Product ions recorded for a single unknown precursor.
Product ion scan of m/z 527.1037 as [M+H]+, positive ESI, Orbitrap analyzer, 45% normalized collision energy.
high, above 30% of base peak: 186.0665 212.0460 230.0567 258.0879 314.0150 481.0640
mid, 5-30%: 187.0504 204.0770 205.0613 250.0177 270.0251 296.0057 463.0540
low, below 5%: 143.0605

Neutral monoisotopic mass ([M+H]+): 527.1037 - 1.0073 = 526.0964 Da
Mass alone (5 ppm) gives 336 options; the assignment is C24H17ClF2N6O4, error -0.7 ppm, RDBE 18.
Fragment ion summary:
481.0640 C22H12ClF2N6O3+, loss of ethanol (C2H6O)
250.0177 C11H6ClFN3O+, loss of C13H12FN3O3
212.0460 C11H6N3O2+, loss of C13H12ClF2N3O2
204.0770 C10H10N3O2+, loss of C14H8ClF2N3O2
186.0665 C10H8N3O+, loss of C14H10ClF2N3O3
143.0605 C9H7N2+, loss of C15H11ClF2N4O4
Fragment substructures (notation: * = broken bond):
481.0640 *C(=O)c1cnn(-c2ccccc2)c1NC(=O)c1cc2nc(-c3ccco3)cc(C(F)(F)Cl)n2n1
204.0770 *Nc1c(C(=O)O*)cnn1-c1ccccc1
143.0605 *c1cnn(-c2ccccc2)c1*
The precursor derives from Mycro3 (C24H17ClF2N6O4), SMILES CCOC(=O)c1cnn(-c2ccccc2)c1NC(=O)c1cc2nc(-c3ccco3)cc(C(F)(F)Cl)n2n1.
